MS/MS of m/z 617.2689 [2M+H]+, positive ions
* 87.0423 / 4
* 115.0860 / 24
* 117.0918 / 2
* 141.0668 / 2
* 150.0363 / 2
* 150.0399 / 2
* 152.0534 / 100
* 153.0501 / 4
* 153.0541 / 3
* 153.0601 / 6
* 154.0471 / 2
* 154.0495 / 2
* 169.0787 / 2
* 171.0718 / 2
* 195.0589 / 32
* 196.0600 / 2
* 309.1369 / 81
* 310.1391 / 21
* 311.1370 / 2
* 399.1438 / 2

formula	C14H20N4O2S
fragments	309.1369 C14H21N4O2S+, 195.0589 C9H11N2OS+, 152.0534 C8H10NS+
smiles	C1CN(C)C(=O)C1NC(=O)NC(c1nc(C)cs1)C1CC1
instrument	Bruker timsTOF Pro 2
collision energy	stepped 20/40/60 eV
